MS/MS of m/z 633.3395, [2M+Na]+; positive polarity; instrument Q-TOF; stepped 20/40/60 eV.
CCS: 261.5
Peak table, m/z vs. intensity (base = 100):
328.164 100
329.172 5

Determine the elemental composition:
C16H23N3O3
